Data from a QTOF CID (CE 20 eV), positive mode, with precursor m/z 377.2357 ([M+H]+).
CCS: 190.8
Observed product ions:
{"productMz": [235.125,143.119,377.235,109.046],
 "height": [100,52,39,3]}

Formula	C20H29FN4O2
Smiles	CC(=O)NC1CCCN(C(=O)NC2CCN(Cc3ccc(F)cc3)CC2)C1
